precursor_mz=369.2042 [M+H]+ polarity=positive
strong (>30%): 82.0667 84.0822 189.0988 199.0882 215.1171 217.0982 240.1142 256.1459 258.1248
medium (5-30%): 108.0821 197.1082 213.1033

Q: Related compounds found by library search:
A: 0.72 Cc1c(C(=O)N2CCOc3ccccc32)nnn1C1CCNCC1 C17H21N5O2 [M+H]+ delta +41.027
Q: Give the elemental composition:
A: C19H24N6O2
Q: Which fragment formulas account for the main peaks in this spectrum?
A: 240.1142 C14H14N3O+; 84.0822 C5H10N+; 82.0667 C5H8N+
Q: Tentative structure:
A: c12ccc(NC(=O)c3nnn(C4CCNCC4)c3C)cc1CCCC(=O)N2
Q: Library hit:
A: 5-methyl-N-(2-oxo-2,3,4,5-tetrahydro-1H-1-benzazepin-7-yl)-1-(piperidin-4-yl)-1H-1,2,3-triazole-4-carboxamide
Q: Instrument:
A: Bruker timsTOF Pro 2
Q: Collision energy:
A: 40 eV
Q: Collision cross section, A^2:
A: 211.0
